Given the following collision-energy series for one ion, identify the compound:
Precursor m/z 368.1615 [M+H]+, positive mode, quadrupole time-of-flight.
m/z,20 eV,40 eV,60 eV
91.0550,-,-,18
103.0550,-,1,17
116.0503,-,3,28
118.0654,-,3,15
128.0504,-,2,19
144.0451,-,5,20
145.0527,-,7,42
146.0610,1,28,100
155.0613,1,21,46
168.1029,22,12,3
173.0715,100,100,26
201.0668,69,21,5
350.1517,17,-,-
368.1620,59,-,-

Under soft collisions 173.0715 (C10H9N2O+) leads; under hard collisions 146.0610 (C9H8NO+) leads.
Fragments: 350.1517 C20H20N3O3+; 201.0668 C11H9N2O2+; 173.0715 C10H9N2O+; 168.1029 C9H14NO2+; 155.0613 C10H7N2+; 146.0610 C9H8NO+; 145.0527 C9H7NO+; 144.0451 C9H6NO+
Formula: C20H21N3O4
Smiles: COc1cc(C)c(NC(=O)Cc2nn(C)c(=O)c3ccccc23)cc1OC
